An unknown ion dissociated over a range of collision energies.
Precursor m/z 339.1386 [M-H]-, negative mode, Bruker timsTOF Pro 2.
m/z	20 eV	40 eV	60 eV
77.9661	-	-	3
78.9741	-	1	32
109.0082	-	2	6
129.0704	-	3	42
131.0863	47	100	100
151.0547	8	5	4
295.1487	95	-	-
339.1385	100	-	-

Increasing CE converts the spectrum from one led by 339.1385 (C16H23N2O4S-) to one led by 131.0863 (C10H11-).
1. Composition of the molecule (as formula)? C16H24N2O4S
2. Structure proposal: Cc1ccc(C2CN(S(=O)(=O)N(C)C(C)C)CC2C(=O)O)cc1
